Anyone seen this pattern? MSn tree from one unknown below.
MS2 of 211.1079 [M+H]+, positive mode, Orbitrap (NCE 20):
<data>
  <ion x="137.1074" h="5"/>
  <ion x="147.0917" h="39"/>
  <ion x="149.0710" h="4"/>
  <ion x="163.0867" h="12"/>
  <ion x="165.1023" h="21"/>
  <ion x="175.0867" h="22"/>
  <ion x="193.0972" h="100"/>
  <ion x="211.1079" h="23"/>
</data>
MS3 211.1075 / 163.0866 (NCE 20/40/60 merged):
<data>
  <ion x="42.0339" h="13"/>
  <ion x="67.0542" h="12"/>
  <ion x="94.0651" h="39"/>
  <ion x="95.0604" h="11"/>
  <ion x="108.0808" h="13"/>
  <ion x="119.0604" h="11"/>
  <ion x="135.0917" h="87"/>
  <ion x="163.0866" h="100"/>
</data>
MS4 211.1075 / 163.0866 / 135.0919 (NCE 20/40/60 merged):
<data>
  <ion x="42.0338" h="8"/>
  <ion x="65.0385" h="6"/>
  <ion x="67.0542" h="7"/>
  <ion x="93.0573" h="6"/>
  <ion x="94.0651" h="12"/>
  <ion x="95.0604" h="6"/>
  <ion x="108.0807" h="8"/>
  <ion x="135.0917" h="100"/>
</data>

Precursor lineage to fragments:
C10H15N2O3+, minus CH4O2 gives C9H11N2O+, minus CO gives C8H11N2+
FORMULA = C10H14N2O3
NAME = 1-methyl-3-(oxan-4-yl)-1H-pyrazole-4-carboxylic acid
SMILES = Cn1cc(C(=O)O)c(C2CCOCC2)n1
